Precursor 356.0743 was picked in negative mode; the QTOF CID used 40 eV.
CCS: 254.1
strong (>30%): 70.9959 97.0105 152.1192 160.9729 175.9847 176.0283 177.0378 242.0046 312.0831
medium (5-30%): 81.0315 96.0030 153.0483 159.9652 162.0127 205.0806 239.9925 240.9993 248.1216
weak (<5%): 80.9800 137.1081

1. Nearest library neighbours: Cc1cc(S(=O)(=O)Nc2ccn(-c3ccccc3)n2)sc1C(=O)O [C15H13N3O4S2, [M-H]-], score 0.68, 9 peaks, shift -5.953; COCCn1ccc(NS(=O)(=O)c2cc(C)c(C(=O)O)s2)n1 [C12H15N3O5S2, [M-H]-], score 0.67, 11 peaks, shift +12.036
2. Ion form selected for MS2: [M-H]-
3. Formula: C14H19N3O4S2
4. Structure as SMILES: Cc1cc(S(=O)(=O)Nc2ccn(CCC(C)C)n2)sc1C(=O)O
